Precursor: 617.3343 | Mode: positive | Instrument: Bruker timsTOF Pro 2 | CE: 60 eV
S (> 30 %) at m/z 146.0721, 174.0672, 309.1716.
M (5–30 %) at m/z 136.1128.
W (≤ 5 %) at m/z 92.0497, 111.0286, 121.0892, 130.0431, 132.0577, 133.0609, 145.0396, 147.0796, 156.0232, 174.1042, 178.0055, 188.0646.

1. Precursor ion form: [2M+H]+
2. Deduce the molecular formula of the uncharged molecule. C18H20N4O
3. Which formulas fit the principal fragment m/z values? 309.1716 C18H21N4O+, 174.0672 C9H8N3O+, 146.0721 C8H8N3+, 136.1128 C9H14N+
4. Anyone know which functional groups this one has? amide, nitrile, benzene ring, pyridine
5. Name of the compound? 2-[(6-cyanopyridin-3-yl)(methyl)amino]-N-(2,4,6-trimethylphenyl)acetamide
6. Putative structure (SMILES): c1cc(C#N)ncc1N(C)CC(=O)Nc1c(C)cc(C)cc1C
